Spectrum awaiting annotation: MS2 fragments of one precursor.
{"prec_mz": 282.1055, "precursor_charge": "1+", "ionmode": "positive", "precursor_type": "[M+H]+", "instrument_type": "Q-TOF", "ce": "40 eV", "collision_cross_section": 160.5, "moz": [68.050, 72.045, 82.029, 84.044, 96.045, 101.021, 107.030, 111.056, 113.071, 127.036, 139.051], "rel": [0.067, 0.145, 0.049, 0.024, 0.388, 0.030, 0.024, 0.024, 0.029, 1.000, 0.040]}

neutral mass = 281.0976
precursor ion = C13H14F2N3O2+
fragments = 139.051 C6H7N2O2+, 127.036 C7H5F2+, 96.045 C5H6NO+, 82.029 C4H4NO+, 72.045 C3H6NO+, 68.050 C4H6N+
formula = C13H13F2N3O2
rdbe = 8
groups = urea, benzene ring, aryl fluoride
name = 1-[(2,5-difluorophenyl)methyl]-3-[(3-methyl-1,2-oxazol-5-yl)methyl]urea
smiles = Cc1cc(CNC(=O)NCc2cc(F)ccc2F)on1
